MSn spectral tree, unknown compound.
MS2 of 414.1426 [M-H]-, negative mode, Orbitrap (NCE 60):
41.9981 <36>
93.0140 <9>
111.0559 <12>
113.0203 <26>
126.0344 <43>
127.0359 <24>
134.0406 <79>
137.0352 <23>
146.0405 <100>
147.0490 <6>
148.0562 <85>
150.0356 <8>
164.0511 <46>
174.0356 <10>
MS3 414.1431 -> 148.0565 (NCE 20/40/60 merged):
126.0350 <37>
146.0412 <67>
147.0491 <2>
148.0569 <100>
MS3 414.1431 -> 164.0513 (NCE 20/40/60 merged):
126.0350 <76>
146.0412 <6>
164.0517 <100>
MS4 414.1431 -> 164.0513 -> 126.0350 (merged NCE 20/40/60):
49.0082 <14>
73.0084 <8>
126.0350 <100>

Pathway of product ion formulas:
C22H19F3N3O2- -(C13H12F2N2O2)-> C9H7FN-
C22H19F3N3O2- -(C13H12F2N2O)-> C9H7FNO- -(FH3O)-> C9H4N-
FORMULA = C22H20F3N3O2
SMILES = O=C(Cc1c[nH]c2ccc(F)cc12)NC1CCCN(Cc2ccc(F)cc2F)C1=O
